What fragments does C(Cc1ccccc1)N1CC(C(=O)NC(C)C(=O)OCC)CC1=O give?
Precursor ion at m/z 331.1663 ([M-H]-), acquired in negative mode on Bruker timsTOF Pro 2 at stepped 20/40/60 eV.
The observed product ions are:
82.030/7%
94.031/2%
98.024/8%
124.040/4%
137.072/17%
153.066/15%
181.062/45%
199.076/3%
214.087/3%
227.105/43%
257.129/23%
285.125/100%
303.134/6%
331.165/12%
Collision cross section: 184.9
